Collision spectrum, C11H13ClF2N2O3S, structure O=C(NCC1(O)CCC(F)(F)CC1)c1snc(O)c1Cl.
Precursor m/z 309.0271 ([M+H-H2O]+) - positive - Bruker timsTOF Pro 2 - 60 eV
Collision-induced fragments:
above 30% of base peak: [90.941 91.055 95.029 [C6H4F+] 109.046 [C4H7F2O+] 111.062 161.942 [C4HClNO2S+]]
5-30%: [118.937]
Ion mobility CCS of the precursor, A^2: 162.9
